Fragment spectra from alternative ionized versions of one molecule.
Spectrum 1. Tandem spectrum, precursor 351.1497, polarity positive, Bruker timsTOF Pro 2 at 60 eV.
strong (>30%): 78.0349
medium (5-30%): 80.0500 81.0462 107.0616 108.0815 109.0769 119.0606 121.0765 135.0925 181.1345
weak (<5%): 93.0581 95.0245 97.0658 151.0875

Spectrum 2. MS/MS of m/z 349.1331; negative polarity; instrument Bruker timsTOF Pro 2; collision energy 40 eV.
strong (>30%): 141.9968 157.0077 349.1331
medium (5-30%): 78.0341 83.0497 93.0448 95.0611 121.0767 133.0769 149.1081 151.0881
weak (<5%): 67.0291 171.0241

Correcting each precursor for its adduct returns 350.1424 from 351.1497 as [M+H]+, 350.1404 from 349.1331 as [M-H]-.
Q: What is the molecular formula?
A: C16H22N4O3S
Q: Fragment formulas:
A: from the [M+H]+ precursor, 135.0925 C8H11N2+, 121.0765 C7H9N2+, 109.0769 C6H9N2+, 81.0462 C4H5N2+, 78.0349 C5H4N+
Q: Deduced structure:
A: CCn1nccc1C1OCCCC1CNS(=O)(=O)c1cccnc1
